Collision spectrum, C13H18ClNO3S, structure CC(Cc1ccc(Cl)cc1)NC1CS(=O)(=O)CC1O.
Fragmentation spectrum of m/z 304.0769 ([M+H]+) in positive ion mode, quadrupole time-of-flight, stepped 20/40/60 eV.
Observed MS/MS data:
strong (>30%): 125.016 153.048 304.077
medium (5-30%): 152.039
